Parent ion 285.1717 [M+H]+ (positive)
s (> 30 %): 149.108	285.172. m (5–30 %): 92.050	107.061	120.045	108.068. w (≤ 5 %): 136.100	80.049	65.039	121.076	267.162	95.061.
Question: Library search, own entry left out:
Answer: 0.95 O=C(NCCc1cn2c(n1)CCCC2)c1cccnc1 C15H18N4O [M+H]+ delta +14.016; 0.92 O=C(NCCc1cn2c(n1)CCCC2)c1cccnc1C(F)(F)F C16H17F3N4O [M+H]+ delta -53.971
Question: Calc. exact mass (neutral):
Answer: 284.1637
Question: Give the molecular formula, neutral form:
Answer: C16H20N4O
Question: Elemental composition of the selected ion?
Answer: C16H21N4O+
Question: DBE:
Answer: 9
Question: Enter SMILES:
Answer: Cc1ccc(C(=O)NCCc2cn3c(n2)CCCC3)cn1
Question: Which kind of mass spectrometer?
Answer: Bruker timsTOF Pro 2
Question: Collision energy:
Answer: 20/40/60 eV combined
Question: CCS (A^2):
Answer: 172.2
